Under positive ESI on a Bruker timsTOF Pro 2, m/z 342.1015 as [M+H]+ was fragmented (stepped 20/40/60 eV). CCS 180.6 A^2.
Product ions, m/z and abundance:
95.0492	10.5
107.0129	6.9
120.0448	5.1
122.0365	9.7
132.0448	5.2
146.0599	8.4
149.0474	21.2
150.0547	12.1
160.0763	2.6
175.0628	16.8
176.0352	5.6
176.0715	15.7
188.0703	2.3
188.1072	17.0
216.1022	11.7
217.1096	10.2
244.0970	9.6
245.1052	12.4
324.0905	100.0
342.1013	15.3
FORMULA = C15H19NO6S
GROUPS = carboxylic acid, amide, methoxy, benzene ring
SMILES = c1(C(=O)O)ccc(NC(=O)C2(S(C)(=O)=O)CCCC2)cc1OC
